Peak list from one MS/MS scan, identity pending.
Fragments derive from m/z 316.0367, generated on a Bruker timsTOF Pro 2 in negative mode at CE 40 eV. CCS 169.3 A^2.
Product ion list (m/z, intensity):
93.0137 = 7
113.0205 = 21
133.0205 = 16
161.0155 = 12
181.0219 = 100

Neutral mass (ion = [M-H]-): 316.0367 + 1.0073 = 317.0440 Da.
Formula: C15H9F2N3OS, +1.7 ppm, RDBE 12 (one of 71 candidates at 10 ppm).
Taking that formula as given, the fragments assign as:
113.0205 C6H3F2-, loss of C9H5N3OS
93.0137 C6H2F-, loss of C9H6FN3OS
Identified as O=C(Nc1nc(-c2ccccc2)ns1)c1ccc(F)cc1F (molecular formula C15H9F2N3OS).
